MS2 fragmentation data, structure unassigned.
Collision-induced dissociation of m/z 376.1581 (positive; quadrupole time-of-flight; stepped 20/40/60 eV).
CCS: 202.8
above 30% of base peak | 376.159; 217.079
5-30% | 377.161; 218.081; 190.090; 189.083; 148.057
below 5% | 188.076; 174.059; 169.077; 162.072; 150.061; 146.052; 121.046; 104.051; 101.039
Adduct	[M+H]+
Formula	C21H18FN5O
Groups	amide, benzene ring, pyrazole, aryl fluoride
Smiles	c1ccccc1-n1cc(NC(=O)c2ccc(-n3nc(C)cc3C)c(F)c2)cn1
